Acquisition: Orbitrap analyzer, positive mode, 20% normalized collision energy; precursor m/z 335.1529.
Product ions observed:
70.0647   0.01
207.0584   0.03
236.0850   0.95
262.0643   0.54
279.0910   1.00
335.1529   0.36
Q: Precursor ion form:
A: [M+H]+
Q: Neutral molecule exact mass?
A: 334.1463
Q: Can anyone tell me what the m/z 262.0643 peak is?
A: C12H12N3O2S+
Q: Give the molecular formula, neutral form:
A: C16H22N4O2S
Q: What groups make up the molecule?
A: urea, piperidine, thiophene
Q: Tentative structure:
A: CC(C)(C)NC(=O)N1CCCC(c2nnc(-c3ccsc3)o2)C1
